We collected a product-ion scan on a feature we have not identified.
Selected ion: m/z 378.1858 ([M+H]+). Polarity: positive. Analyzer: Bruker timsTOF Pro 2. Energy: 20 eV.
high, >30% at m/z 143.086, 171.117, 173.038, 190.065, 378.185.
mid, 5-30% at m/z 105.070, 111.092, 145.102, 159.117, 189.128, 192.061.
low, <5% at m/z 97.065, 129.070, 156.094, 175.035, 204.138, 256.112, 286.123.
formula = C19H27N3O3S
smiles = Cc1ccccc1C1(CNS(=O)(=O)c2c(C)nn(C)c2C)CCOCC1
